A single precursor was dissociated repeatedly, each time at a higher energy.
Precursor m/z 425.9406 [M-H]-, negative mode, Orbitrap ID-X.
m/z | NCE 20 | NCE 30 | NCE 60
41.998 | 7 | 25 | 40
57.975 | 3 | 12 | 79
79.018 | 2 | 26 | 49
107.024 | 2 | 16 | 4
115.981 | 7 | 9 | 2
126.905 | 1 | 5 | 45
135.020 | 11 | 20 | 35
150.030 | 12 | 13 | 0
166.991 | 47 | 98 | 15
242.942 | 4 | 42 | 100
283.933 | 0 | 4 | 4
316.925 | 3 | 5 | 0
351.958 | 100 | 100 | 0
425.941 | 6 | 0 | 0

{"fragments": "166.991 C6H3N2O2S-; 135.020 C6H3N2O2-; 126.905 I-; 107.024 C5H3N2O-; 57.975 CNS-; 41.998 CNO-", "formula": "C14H10IN3O3S", "smiles": "O=C(CSc1nnc(-c2ccco2)o1)Nc1ccc(I)cc1"}
